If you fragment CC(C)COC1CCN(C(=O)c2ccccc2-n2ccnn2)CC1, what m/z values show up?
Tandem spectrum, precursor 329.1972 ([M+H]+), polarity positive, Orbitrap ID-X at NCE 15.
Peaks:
strong (>30%): 301.192
medium (5-30%): 144.044 146.060 162.055 172.051 227.118 329.198
weak (<5%): 57.070 84.081 128.071 255.125
